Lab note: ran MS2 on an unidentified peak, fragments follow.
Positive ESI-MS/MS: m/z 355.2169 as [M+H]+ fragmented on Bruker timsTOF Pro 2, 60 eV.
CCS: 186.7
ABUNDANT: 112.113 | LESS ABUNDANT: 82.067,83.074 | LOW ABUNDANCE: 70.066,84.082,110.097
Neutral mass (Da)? 354.2089. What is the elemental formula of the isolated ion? C17H31N4O2S+. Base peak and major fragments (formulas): 112.113 C7H14N+, 83.074 C5H9N+, 82.067 C5H8N+. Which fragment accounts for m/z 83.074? C5H9N+. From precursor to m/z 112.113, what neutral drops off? C10H17N3O2S. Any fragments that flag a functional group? 84.082 = tetrahydropyridinium (piperidine type). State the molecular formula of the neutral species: C17H30N4O2S. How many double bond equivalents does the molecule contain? 5. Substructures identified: amide; methoxy; tertiary amine; piperidine. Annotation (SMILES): COCCN(CC1CCN(C)CC1)C(=O)c1nnc(C(C)(C)C)s1.
